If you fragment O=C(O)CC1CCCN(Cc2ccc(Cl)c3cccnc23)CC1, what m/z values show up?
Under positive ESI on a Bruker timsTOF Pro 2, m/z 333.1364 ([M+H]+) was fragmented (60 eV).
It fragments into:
        mz  Abundance        ion
================================
   114.047          6
   140.050          7    C10H6N+
   141.058        100    C10H7N+
   149.016          2
   150.012          3
   176.027         92  C10H7ClN+
